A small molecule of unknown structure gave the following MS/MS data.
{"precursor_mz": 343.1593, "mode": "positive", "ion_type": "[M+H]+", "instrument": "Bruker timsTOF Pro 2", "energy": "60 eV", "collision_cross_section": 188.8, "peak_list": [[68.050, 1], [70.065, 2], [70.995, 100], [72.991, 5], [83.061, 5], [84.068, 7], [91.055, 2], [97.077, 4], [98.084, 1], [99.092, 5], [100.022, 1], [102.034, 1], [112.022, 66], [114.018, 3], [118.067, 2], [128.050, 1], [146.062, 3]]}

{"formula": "C18H22N4OS", "rdbe": "10", "groups": "tertiary amine; nitrile; benzene ring; piperazine; thiazole", "smiles": "Cc1nc(CN2CCN(CCOc3ccc(C#N)cc3)CC2)cs1", "name": "4-(2-{4-[(2-methyl-1,3-thiazol-4-yl)methyl]piperazin-1-yl}ethoxy)benzonitrile"}
